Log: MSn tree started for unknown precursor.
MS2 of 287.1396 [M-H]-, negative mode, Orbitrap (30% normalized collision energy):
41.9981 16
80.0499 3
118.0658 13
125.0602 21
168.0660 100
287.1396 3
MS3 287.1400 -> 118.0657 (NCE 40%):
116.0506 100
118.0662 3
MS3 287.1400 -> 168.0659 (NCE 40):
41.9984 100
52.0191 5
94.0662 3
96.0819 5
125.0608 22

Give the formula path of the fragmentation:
C16H19N2O3- -(C8H11NO3)-> C8H8N-
C16H19N2O3- -(C8H9N)-> C8H10NO3-
1. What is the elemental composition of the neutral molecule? C16H20N2O3
2. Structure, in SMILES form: O=C(NC1(C(=O)O)CCCCC1)N1CCc2ccccc21
